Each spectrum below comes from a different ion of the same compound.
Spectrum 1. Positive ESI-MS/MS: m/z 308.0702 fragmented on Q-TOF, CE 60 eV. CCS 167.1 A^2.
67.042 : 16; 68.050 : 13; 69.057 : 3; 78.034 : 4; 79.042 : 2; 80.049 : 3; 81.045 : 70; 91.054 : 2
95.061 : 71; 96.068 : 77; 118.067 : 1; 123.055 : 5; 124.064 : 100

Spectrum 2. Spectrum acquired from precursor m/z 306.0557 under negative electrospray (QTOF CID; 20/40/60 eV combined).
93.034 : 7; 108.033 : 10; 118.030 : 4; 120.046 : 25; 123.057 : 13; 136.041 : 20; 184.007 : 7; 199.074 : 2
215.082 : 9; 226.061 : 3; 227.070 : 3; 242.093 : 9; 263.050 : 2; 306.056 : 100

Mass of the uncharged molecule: 307.0629 from 308.0702 as [M+H]+; 307.0630 from 306.0557 as [M-H]-.
Q: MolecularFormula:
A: C13H13N3O4S
Q: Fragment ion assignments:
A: from the [M+H]+ precursor, 124.064 C6H8N2O+; 96.068 C5H8N2+; 95.061 C5H7N2+; 81.045 C4H5N2+; 67.042 C4H5N+
Q: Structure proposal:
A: S(=O)(=O)(Nc1cccn(C)c1=O)c1ccc(C(N)=O)cc1
